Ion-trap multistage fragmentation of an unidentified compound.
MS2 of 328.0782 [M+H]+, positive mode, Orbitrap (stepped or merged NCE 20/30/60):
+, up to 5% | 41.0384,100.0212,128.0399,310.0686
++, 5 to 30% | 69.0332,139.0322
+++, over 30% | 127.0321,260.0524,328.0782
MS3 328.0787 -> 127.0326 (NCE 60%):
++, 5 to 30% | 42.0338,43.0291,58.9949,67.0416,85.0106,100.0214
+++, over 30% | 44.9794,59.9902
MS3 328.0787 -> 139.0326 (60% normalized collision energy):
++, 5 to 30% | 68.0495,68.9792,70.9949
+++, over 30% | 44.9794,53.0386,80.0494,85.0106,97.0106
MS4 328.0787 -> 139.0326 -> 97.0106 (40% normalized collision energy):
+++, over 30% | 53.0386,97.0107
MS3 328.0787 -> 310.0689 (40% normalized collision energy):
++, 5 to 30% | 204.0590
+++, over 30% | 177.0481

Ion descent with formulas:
C13H18N3O3S2+ -(C8H11NO3S)-> C5H7N2S+
C13H18N3O3S2+ -(C7H11NO3S)-> C6H7N2S+ -(CH2N2)-> C5H5S+
C13H18N3O3S2+ -(H2O)-> C13H16N3O2S2+
formula	C13H17N3O3S2
smiles	C1CC1C(=O)Nc1nc2c(s1)CN(S(=O)(=O)C1CC1)CC2
